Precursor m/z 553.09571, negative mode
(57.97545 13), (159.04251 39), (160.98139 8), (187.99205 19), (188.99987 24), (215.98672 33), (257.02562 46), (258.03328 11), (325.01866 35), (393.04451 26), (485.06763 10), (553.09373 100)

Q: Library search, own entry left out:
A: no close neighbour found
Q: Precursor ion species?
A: [M-H]-
Q: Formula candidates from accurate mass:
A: C27H18F4N4O3S (-1.1 ppm), C25H21F3O11 (-1.1 ppm), C21H24Cl2F4N6OS (-2.8 ppm), C27H18N6O6S (+3.8 ppm); 393 CHNOPSFCl formulas within 5 ppm
Q: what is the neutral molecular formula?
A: C27H18F4N4O3S
Q: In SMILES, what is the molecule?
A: N#Cc1c(Oc2ccc(F)c(NC(=O)Cc3cccc(C(F)(F)F)c3)c2)ccc2nc(NC(=O)C3CC3)sc12
Q: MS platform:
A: Orbitrap ID-X, MSn scans merged into one pseudo-MS2
Q: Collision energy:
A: merged NCE 20/40/45/60
